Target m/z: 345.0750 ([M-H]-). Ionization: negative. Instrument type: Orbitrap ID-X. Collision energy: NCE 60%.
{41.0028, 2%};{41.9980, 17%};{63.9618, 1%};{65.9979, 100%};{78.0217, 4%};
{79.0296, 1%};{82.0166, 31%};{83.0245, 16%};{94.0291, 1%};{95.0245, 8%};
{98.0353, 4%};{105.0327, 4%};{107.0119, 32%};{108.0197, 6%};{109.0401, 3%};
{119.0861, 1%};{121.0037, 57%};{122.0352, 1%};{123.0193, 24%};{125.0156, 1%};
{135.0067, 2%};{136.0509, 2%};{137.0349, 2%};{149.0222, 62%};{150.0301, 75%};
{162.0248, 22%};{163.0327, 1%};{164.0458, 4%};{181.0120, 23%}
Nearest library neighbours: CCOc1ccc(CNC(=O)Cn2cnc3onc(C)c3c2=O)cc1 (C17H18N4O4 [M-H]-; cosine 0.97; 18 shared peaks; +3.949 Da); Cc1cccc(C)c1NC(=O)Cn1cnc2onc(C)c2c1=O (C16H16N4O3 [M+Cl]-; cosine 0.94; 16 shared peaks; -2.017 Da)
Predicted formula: C16H15ClN4O3
Which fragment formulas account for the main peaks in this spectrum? 150.0301 C6H4N3O2-, 121.0037 C5HN2O2-, 108.0197 C4H2N3O-, 105.0327 C5H3N3-, 41.9980 CNO-
Diagnostic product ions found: 41.9980 = cyanate
Structural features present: amide, benzene ring, pyrimidine, aryl chloride
Resolved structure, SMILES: Cc1noc2ncn(CC(=O)NCCc3ccccc3Cl)c(=O)c12
What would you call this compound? N-[2-(2-CHLOROPHENYL)ETHYL]-2-{3-METHYL-4-OXO-4H,5H-[1,2]OXAZOLO[5,4-D]PYRIMIDIN-5-YL}ACETAMIDE
